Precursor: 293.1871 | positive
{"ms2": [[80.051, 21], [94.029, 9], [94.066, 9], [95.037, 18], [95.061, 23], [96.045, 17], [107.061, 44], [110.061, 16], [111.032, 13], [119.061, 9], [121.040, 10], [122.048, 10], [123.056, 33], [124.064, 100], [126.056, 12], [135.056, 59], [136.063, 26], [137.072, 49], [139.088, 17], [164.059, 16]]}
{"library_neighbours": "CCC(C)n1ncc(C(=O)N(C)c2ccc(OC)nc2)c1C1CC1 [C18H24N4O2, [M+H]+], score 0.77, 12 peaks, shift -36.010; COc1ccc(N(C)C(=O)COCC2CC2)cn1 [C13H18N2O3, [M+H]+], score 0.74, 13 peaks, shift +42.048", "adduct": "[M+H]+", "neutral_mass": "292.1787", "formula": "C16H24N2O3", "fragments": "137.072 C7H9N2O+, 136.063 C7H8N2O+, 135.056 C7H7N2O+, 124.064 C6H8N2O+, 123.056 C6H7N2O+, 107.061 C6H7N2+, 95.061 C5H7N2+, 80.051 C5H6N+", "name": "N-(6-methoxypyridin-3-yl)-N-methyl-2-[(4-methylcyclohexyl)oxy]acetamide", "smiles": "COc1ccc(N(C)C(=O)COC2CCC(C)CC2)cn1", "instrument": "Bruker timsTOF Pro 2", "collision_energy": "60 eV"}
